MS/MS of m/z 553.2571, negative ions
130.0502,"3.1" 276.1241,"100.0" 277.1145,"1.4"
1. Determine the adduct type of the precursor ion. [2M-H]-
2. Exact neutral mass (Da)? 277.1314
3. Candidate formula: C15H19NO4
4. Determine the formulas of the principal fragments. 276.1241 C15H18NO4-; 130.0502 C5H8NO3-
5. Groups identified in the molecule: carboxylic acid, amide, benzene ring, morpholine
6. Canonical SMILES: CC(CC(=O)N1CCOC(C(=O)O)C1)c1ccccc1
7. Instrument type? Bruker timsTOF Pro 2
8. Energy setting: 20 eV
9. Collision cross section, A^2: 221.6
